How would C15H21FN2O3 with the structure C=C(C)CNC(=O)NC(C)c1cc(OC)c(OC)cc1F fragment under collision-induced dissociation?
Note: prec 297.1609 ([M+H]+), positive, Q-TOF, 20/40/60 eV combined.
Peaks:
  97.0453  2% C6H6F+
  103.0550  3%
  109.0454  8% C7H6F+
  115.0871  3% C5H11N2O+
  125.0404  7% C7H6FO+
  137.0404  6% C8H6FO+
  138.0480  3% C8H7FO+
  139.0561  6% C8H8FO+
  152.0640  10% C9H9FO+
  153.0444  9%
  168.0593  17% C9H9FO2+
  183.0833  100% C10H12FO2+
